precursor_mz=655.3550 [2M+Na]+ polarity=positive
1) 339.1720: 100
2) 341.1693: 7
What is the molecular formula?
C15H28N2O3S
Instrument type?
Bruker timsTOF Pro 2
Which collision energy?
40 eV
Collision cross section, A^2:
265.1
